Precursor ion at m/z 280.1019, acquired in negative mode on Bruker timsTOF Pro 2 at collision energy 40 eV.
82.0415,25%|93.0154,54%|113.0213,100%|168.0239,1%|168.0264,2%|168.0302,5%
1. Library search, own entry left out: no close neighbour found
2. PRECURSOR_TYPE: [M-H]-
3. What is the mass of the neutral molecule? 281.1088
4. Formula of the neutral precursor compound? C12H13F2N5O
5. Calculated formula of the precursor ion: C12H12F2N5O-
6. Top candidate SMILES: Cn1ncnc1CNC(=O)NCc1cc(F)cc(F)c1
